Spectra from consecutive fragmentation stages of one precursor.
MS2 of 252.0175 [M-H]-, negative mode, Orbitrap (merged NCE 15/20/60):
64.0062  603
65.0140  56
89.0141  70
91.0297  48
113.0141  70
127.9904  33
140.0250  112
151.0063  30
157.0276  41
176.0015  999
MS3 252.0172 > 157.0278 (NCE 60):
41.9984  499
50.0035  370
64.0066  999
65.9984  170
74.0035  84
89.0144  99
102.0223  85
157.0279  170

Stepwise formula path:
C10H7ClN3O3- -(C2H4ClO2)-> C8H3N3O-
Top-ranked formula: C10H8ClN3O3
Which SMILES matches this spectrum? COc1cc(C(=O)O)n(-c2ncccc2Cl)n1
